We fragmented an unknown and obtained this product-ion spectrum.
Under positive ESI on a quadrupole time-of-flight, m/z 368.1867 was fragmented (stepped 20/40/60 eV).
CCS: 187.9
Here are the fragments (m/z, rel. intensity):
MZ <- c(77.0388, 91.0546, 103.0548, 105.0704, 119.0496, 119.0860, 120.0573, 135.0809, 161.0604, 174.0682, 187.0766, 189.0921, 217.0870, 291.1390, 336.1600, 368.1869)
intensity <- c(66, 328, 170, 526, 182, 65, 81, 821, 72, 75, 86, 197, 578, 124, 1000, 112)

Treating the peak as [M+H]+ leaves a neutral of 368.1867 - 1.0073 = 367.1794 Da.
Formula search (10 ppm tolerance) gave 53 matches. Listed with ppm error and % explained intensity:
C15H25N7O2S +1.0 ppm, 100%
C22H25NO4 +2.9 ppm, 100%
C17H26ClN5O2 +5.2 ppm, 100%
C16H26N5O3P +5.7 ppm, 100%
C15H22FN7O3 +7.1 ppm, 100%
Tied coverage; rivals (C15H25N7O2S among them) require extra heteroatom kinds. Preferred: C22H25NO4, +2.9 ppm, RDBE 11.
Breaking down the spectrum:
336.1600 C21H22NO3+, loss of methanol (CH4O)
291.1390 C20H19O2+, loss of C2H7NO2
217.0870 C13H13O3+, loss of C9H13NO
189.0921 C12H13O2+, loss of C10H13NO2
135.0809 C9H11O+, loss of C13H15NO3
119.0496 C8H7O+, loss of C14H19NO3
105.0704 C8H9+, loss of C14H17NO4
103.0548 C8H7+, loss of C14H19NO4
91.0546 C7H7+, loss of C15H19NO4; benzyl/tropylium
Hence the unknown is COCc1ccc(CNC(=O)C2CC23CCOc2ccc(OC)cc23)cc1, corresponding to C22H25NO4.
The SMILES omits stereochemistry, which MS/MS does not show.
